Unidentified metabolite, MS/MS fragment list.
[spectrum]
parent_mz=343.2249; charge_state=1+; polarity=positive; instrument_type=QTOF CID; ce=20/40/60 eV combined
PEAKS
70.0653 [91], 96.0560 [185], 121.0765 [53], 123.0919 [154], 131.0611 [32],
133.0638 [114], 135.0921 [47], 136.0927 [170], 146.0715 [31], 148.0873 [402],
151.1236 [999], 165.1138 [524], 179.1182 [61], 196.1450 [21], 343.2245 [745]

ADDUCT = [M+H]+
FORMULA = C18H26N6O
GROUPS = amide, aniline nitrogen, pyrrolidine, pyrazole
SMILES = CCc1nn(C)c(CC)c1CC(=O)N1CCCC1c1ccc(N)nn1
